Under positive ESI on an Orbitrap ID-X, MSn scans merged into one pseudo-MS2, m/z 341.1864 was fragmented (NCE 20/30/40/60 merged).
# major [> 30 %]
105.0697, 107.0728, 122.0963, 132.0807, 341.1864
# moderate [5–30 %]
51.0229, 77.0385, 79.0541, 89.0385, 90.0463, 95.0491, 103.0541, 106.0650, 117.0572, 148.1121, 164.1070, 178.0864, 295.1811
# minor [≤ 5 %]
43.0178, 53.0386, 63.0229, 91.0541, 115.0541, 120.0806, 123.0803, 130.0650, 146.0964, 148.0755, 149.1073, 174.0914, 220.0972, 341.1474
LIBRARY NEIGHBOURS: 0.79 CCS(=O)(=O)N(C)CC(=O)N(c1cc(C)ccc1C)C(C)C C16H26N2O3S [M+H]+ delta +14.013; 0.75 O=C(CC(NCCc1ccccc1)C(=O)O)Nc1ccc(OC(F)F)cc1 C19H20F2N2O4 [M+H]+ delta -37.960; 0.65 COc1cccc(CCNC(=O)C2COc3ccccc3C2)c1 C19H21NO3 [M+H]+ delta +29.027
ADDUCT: [M+H]+
FORMULA: C20H24N2O3
NAME: 4-((2,5-dimethylphenyl)amino)-4-oxo-2-(phenethylamino)butanoic acid
SMILES: Cc1ccc(C)c(NC(=O)CC(NCCc2ccccc2)C(=O)O)c1
